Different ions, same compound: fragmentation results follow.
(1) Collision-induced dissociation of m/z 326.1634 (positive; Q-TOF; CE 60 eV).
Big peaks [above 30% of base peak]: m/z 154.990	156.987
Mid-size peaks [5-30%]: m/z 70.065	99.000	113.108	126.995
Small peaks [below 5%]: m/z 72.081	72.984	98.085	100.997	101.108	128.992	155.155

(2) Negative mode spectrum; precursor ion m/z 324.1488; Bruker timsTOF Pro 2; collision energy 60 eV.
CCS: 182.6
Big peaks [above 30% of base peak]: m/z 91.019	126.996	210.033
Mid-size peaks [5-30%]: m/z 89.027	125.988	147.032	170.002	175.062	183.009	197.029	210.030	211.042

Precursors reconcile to 325.1561 from 326.1634 as [M+H]+, 325.1561 from 324.1488 as [M-H]-.
1. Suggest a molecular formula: C16H24ClN3O2
2. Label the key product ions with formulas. from the [M+H]+ precursor, 154.990 C7H4ClO2+; 126.995 C6H4ClO+; 113.108 C6H13N2+; 99.000 C5H4Cl+; 70.065 C4H8N+
3. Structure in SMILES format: CC(CNC(=O)c1ccc(Cl)cc1O)CN1CCN(C)CC1
4. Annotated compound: 4-chloro-2-hydroxy-N-[2-methyl-3-(4-methylpiperazin-1-yl)propyl]benzamide
